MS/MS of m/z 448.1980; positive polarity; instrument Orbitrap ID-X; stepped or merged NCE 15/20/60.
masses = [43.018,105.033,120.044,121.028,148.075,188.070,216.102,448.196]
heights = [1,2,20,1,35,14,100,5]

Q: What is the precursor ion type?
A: [M+H]+
Q: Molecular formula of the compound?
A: C24H25N5O4
Q: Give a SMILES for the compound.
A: CCOc1ccc(-c2nc(Cn3nnc(C(=O)Nc4ccccc4OC)c3C)c(C)o2)cc1
